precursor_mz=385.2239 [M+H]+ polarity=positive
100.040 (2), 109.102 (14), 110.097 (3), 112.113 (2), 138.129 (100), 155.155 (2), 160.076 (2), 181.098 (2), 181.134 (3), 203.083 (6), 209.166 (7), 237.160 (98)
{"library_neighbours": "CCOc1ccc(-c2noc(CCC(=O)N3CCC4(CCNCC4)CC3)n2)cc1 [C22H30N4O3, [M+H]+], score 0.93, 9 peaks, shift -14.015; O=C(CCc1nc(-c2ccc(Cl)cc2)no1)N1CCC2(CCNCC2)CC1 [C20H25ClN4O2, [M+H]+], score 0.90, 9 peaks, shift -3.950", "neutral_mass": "384.2161", "formula": "C21H28N4O3", "smiles": "COc1ccc(-c2noc(CCC(=O)N3CCC4(CCNCC4)CC3)n2)cc1", "name": "1-{3,9-diazaspiro[5.5]undecan-3-yl}-3-[3-(4-methoxyphenyl)-1,2,4-oxadiazol-5-yl]propan-1-one", "instrument": "Bruker timsTOF Pro 2", "collision_energy": "40 eV", "ccs": "190.1"}
